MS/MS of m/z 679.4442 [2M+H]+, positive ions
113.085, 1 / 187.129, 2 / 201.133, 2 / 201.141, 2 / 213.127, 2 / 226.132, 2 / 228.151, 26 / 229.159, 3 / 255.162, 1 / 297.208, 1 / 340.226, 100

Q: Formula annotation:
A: C18H25N7
Q: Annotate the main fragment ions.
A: 340.226 C18H26N7+, 228.151 C14H18N3+
Q: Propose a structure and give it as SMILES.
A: CCCc1c(NCc2nnnn2C(C)C)cnn1-c1ccccc1C
Q: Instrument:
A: Bruker timsTOF Pro 2
Q: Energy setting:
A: 40 eV
Q: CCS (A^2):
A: 261.5
